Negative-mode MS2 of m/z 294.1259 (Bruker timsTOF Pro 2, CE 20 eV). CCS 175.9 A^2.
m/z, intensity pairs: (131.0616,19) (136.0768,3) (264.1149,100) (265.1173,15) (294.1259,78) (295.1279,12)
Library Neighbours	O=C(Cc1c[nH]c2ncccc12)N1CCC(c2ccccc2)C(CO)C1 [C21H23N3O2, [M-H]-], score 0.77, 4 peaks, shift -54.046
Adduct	[M-H]-
Candidate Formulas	C16H22ClNO2 (-2.5 ppm), C17H17N3O2 (+3.7 ppm), C12H23FNO4P (-5.7 ppm), C22H17N (-9.9 ppm); 23 CHNOPSFCl formulas within 10 ppm
Formula	C17H17N3O2
Precursor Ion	C17H16N3O2-
Fragments	264.1149 C16H14N3O-, 136.0768 C8H10NO-, 131.0616 C8H7N2-
Neutral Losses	CH2O (formaldehyde) to 264.1149
Smiles	O=C(Cc1c[nH]c2ncccc12)Nc1ccc(CCO)cc1
Name	N-[4-(2-hydroxyethyl)phenyl]-2-{1H-pyrrolo[2,3-b]pyridin-3-yl}acetamide
